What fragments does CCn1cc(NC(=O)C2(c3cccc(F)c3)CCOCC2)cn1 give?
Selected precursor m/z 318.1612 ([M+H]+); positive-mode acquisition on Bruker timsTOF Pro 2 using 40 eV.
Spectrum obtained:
109.0457 48
121.0457 13
123.0613 15
129.0707 7
135.0620 19
138.0672 5
146.0534 12
147.0605 7
149.0771 100
161.0771 23
179.0879 9
318.1622 7
